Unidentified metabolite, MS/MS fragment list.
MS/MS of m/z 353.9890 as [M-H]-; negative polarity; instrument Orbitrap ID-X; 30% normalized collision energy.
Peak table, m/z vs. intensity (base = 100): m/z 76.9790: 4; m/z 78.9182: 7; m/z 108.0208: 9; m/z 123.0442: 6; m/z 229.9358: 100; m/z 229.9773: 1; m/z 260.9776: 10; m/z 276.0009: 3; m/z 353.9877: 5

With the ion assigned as [M-H]-, the free molecule has mass 353.9890 + 1.0073 = 354.9963.
The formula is C14H15BrNO3P (-2.9 ppm, RDBE 8).
The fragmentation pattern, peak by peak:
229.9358 C7H6BrNOP-, loss of C7H8O2
123.0442 C7H7O2-, loss of C7H7BrNOP
78.9182 Br-, loss of C14H14NO3P; bromide
76.9790 CH2O2P-, loss of C13H12BrNO
Substructures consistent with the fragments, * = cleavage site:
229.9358 *P(C)(=O)Nc1cccc(Br)c1
123.0442 *Oc1ccc(OC)cc1
76.9790 *OP(*)(C)=O
Taken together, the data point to c1(Br)cccc(NP(C)(=O)Oc2ccc(OC)cc2)c1 (C14H15BrNO3P).
